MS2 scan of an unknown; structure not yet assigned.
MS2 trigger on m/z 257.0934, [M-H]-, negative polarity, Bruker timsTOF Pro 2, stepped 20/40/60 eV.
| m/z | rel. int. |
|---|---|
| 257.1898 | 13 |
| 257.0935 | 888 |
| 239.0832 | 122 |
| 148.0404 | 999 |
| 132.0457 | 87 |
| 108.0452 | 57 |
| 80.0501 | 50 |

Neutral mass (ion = [M-H]-): 257.0934 + 1.0073 = 258.1007 Da.
10 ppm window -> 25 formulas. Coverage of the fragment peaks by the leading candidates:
C6H16ClFN6O2 -0.2 ppm, 92%
C14H14N2O3 +0.9 ppm, 100%
C11H15FN2O4 -3.5 ppm, 100%
C9H15ClN6O +4.2 ppm, 100%
Parsimony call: C14H14N2O3 (+0.9 ppm, RDBE 9) beats C11H15FN2O4, which covers the fragments equally but needs more heteroatom kinds.
Observed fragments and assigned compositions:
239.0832 C14H11N2O2-, loss of water (H2O)
148.0404 C8H6NO2-, loss of C6H7NO
132.0457 C8H6NO-, loss of C6H7NO2
108.0452 C6H6NO-, loss of C8H7NO2
80.0501 C5H6N-, loss of C9H7NO3
This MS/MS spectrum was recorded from Cc1ccc(O)c(NC(=O)c2ccn(C)c(=O)c2)c1, which has the formula C14H14N2O3.
